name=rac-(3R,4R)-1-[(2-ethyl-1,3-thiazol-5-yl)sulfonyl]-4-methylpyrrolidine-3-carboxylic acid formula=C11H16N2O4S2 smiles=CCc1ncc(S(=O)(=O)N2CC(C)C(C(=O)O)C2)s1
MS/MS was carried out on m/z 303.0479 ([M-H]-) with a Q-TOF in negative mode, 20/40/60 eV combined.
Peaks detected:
{"peaks": [[259.058,100],[112.022,30],[175.985,16],[303.046,5],[146.027,4],[190.995,3],[77.965,2]]}
Collision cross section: 182.1
